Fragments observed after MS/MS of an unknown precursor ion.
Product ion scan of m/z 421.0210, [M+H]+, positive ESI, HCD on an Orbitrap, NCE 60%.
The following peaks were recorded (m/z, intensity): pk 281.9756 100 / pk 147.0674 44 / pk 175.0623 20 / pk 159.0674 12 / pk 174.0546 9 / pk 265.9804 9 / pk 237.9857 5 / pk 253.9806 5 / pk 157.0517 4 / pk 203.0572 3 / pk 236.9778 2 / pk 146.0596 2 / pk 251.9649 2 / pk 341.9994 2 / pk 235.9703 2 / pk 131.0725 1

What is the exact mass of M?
420.0143
Precursor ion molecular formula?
C18H18BrN2O3S+
Fragment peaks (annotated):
281.9756 C11H9BrNO3+, 265.9804 C11H9BrNO2+, 253.9806 C10H9BrNO2+, 237.9857 C10H9BrNO+
Interpret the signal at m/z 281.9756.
C11H9BrNO3+
To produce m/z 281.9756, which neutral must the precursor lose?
C7H9NS
Identify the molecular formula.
C18H17BrN2O3S
Rings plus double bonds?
11
Which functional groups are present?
ester, phenol, thioether, benzene ring, pyridine, indole, aryl bromide
Canonical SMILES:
CCOC(=O)c1c(CSc2ccccn2)n(C)c2cc(Br)c(O)cc12
